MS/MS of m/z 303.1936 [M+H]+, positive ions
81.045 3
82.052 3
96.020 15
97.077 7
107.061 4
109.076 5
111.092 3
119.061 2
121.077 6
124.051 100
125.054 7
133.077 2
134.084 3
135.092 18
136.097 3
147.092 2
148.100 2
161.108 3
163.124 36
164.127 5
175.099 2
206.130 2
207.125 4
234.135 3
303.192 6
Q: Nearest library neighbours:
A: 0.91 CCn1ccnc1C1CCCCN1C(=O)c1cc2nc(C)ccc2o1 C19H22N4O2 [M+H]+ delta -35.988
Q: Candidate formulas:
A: C14H26F4O2 (-1.9 ppm), C15H22N6O (+2.7 ppm), C17H28F2S (-5.5 ppm); 17 CHNOPSFCl formulas within 10 ppm
Q: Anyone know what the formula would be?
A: C15H22N6O
Q: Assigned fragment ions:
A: 163.124 C10H15N2+; 135.092 C8H11N2+; 124.051 C5H6N3O+
Q: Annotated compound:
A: 2-(1-ethyl-1H-imidazol-2-yl)-1-(2-ethyl-2H-1,2,3-triazole-4-carbonyl)piperidine
Q: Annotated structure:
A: CCn1ncc(C(=O)N2CCCCC2c2nccn2CC)n1
Q: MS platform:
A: Bruker timsTOF Pro 2
Q: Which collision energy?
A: 40 eV
Q: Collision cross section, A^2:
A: 172.4
